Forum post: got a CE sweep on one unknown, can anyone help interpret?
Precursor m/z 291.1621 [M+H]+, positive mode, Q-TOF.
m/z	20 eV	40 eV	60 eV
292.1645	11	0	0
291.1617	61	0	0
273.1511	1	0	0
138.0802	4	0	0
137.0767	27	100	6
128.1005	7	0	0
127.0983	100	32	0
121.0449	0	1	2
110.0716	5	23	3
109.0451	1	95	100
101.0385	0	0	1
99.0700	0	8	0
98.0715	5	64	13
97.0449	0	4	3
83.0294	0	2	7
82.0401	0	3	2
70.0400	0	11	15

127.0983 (C5H11N4+) is most intense at low collision energy but is overtaken by 109.0451 (C7H6F+) at high collision energy.
FRAGMENTS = 137.0767 C9H10F+; 127.0983 C5H11N4+; 110.0716 C5H8N3+; 109.0451 C7H6F+; 98.0715 C4H8N3+; 70.0400 C2H4N3+
FORMULA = C15H19FN4O
NAME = N-[(4-ethyl-4H-1,2,4-triazol-3-yl)methyl]-2-(4-fluorophenyl)-2-methylpropanamide
SMILES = c1cc(C(C)(C)C(=O)NCc2nncn2CC)ccc1F
